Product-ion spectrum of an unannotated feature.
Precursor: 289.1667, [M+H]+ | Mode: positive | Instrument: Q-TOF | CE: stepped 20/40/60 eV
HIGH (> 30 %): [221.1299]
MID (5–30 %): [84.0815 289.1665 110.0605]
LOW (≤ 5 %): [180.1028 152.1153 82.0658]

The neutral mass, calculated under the [M+H]+ assumption, is 289.1667 - 1.0073 = 288.1594 Da.
10 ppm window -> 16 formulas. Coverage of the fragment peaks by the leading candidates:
C8H20N10S +0.4 ppm, 98%
C12H21FN4O3 -1.2 ppm, 98%
C15H20N4O2 +2.8 ppm, 98%
C10H21ClN8 +5.7 ppm, 98%
Although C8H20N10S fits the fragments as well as C15H20N4O2 does, the formula is C15H20N4O2 (+2.8 ppm, RDBE 8).
Main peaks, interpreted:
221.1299 C12H17N2O2+, loss of C3H4N2
180.1028 C10H14NO2+, loss of C5H7N3
110.0605 C6H8NO+, loss of C9H13N3O
84.0815 C5H10N+, loss of C10H11N3O2
Formula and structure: C15H20N4O2; Cc1noc(C)c1CC(=O)N1CCCC1Cn1cccn1
